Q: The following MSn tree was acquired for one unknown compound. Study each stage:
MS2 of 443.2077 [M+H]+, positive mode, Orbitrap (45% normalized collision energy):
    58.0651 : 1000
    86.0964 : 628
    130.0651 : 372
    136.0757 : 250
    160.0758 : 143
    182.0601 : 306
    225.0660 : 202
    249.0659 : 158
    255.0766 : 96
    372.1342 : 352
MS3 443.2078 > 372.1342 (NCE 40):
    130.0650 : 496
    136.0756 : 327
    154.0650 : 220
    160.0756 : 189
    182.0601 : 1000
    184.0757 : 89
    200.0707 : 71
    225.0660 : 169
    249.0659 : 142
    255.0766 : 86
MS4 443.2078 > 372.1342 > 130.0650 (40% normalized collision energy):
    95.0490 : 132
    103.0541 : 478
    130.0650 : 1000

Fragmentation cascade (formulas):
C26H27N4O3+ -(C4H9N)-> C22H18N3O3+ -(C13H10N2O3)-> C9H8N+
Q: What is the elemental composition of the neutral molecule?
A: C26H26N4O3
Q: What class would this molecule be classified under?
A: Indoles and derivatives / N-alkylindoles
Q: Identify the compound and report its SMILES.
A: COc1ccc2c(c1)c(C1=C(c3c[nH]c4ccccc34)C(=O)NC1=O)cn2CCCN(C)C
